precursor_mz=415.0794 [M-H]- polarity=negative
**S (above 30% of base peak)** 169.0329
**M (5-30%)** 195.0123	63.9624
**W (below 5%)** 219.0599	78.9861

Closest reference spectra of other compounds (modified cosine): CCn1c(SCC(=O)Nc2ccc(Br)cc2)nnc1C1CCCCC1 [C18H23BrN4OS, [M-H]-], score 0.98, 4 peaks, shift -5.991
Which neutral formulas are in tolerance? C20H20N2O4S2 (+0.5 ppm), C17H21FN2O5S2 (-2.2 ppm), C13H14F6N6OS (+3.1 ppm), C11H21ClN6O7S (-3.4 ppm); 133 CHNOPSFCl formulas within 5 ppm
Top-ranked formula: C20H20N2O4S2
Identify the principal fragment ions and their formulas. 195.0123 C9H7O3S-; 169.0329 C8H9O2S-; 63.9624 O2S-
In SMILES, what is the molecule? c1(-c2nc(NC(=O)CS(=O)(=O)c3ccc(C)cc3)sc2C)ccc(OC)cc1
Which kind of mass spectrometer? Orbitrap ID-X
CE: NCE 30%
